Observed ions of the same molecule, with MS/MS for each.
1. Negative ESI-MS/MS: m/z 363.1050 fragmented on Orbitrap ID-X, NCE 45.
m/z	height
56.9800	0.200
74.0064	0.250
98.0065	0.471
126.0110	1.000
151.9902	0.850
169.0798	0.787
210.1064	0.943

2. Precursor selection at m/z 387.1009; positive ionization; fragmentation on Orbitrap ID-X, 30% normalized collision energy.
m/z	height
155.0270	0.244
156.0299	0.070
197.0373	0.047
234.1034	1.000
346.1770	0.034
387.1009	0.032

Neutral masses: 364.1123 from 363.1050 as [M-H]-, 364.1117 from 387.1009 as [M+Na]+.
formula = C17H21ClN4OS
fragments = from the [M-H]- precursor, 210.1064 C10H16N3S-; 169.0798 C8H13N2S-; 151.9902 C7H3ClNO-; 126.0110 C6H5ClN-; 98.0065 C4H4NS-
smiles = Cc1nc(CN2CCCN(C(=O)Nc3cccc(Cl)c3)CC2)cs1
